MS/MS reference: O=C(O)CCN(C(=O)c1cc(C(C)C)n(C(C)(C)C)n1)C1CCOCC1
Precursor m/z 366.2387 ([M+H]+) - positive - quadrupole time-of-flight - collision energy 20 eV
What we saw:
137.0718 0.08
155.0823 0.03
166.0984 0.04
174.1136 0.05
193.1345 0.09
208.1087 0.18
226.1193 0.44
238.1195 0.17
292.1669 0.09
310.1766 1.00
366.2391 0.35
CCS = 192.5
